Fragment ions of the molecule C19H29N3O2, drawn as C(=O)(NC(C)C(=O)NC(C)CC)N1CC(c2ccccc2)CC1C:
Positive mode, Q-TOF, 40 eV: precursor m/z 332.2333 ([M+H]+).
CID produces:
91.0551 0.08 [C7H7+]
105.0708 0.03 [C8H9+]
115.0530 0.03 [C9H7+]
117.0706 0.14 [C9H9+]
143.0860 0.04 [C11H11+]
145.1017 1.00 [C11H13+]
146.0610 0.04 [C9H8NO+]
188.1076 0.21 [C12H14NO+]
